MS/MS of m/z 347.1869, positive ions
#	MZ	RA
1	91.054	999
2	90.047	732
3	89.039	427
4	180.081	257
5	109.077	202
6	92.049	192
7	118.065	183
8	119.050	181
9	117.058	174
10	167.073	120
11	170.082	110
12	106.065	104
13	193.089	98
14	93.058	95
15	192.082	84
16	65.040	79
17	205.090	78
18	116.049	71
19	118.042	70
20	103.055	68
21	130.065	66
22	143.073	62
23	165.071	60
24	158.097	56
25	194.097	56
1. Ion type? [M+H]+
2. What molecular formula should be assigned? C21H22N4O
3. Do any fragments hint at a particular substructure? 91.054 = benzyl/tropylium
4. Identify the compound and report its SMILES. c1c(Cn2nc(C)cc2C)cccc1C(=O)NC1CC1c1cccnc1
5. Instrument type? Bruker timsTOF Pro 2
6. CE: 60 eV
7. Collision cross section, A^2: 178.3
